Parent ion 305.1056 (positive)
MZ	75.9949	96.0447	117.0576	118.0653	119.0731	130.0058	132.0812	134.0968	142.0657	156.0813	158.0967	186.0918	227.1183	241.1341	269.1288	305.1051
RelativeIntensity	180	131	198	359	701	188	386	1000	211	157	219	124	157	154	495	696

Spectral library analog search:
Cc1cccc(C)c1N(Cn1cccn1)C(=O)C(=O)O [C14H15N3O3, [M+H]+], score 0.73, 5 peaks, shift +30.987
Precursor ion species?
[M+H]+
Which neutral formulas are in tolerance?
C16H17ClN2O2 (+1.5 ppm), C14H22ClO3P (-3.9 ppm), C14H16ClF3N2 (+9.6 ppm), C9H16N6O4S (+9.7 ppm); 55 CHNOPSFCl formulas within 10 ppm
What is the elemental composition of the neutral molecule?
C16H17ClN2O2
Precursor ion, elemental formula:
C16H18ClN2O2+
Q: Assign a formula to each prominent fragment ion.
269.1288 C16H17N2O2+, 134.0968 C9H12N+, 132.0812 C9H10N+, 119.0731 C8H9N+, 118.0653 C8H8N+
Groups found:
amide; benzene ring; aryl chloride
Assigned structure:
Cc1cccc2c1N(C(=O)CCc1c(C)noc1Cl)CC2
Compound:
3-(5-chloro-3-methyl-1,2-oxazol-4-yl)-1-(7-methyl-2,3-dihydro-1H-indol-1-yl)propan-1-one
Instrument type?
Bruker timsTOF Pro 2
Which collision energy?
20/40/60 eV combined
Collision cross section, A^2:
162.8
